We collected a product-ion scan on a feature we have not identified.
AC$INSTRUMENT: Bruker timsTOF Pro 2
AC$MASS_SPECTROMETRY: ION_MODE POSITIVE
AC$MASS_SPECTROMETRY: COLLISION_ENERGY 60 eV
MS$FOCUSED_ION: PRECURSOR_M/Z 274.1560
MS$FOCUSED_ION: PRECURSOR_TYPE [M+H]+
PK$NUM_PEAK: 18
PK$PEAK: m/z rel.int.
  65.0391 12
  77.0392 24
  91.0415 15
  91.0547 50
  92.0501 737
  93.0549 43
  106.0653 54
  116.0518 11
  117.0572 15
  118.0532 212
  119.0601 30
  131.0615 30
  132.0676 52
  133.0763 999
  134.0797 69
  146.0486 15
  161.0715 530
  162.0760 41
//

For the [M+H]+ case the neutral comes to 274.1560 - 1.0073 = 273.1487 Da.
Exam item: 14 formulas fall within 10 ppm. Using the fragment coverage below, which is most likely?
C8H19N9S +1.1 ppm, 75%
C15H19N3O2 +3.6 ppm, 94%
C8H16FN9O +9.3 ppm, 97%
C10H17F2N7 -9.6 ppm, 75%
Rather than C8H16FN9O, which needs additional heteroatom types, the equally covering C15H19N3O2 is selected (+3.6 ppm, RDBE 8).
Explained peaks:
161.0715 C9H9N2O+, loss of C6H11NO
133.0763 C8H9N2+, loss of C7H11NO2
132.0676 C8H8N2+, loss of C7H12NO2
118.0532 C7H6N2+, loss of C8H14NO2
106.0653 C7H8N+, loss of C8H12N2O2
92.0501 C6H6N+, loss of C9H14N2O2
Observed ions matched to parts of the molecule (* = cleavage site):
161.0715 *Cn1c(=O)n(C)c2ccccc21
The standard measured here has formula C15H19N3O2 and structure Cn1c(=O)n(CC(=O)NC2CCCC2)c2ccccc21.
